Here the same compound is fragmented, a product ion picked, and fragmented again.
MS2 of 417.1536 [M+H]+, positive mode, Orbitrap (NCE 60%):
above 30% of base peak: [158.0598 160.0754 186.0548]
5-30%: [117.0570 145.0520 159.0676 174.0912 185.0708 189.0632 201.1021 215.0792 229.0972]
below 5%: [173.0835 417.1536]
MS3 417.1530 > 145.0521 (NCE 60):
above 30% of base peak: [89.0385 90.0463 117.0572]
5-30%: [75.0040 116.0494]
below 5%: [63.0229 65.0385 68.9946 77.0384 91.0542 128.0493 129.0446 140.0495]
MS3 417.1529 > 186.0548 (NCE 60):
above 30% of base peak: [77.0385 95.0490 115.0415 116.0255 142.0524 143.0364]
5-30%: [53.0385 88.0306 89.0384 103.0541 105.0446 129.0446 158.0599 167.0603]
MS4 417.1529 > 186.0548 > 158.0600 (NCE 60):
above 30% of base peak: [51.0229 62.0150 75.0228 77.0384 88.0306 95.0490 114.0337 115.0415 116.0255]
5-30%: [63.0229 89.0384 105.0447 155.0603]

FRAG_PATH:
C21H20F3N4O2+ -(C10H12F3N3)-> C11H8NO2+ -(CO)-> C10H8NO+
Formula	C21H19F3N4O2
Smiles	COc1ccc2nccc(C(=O)N3CCN(c4ccc(C(F)(F)F)cn4)CC3)c2c1
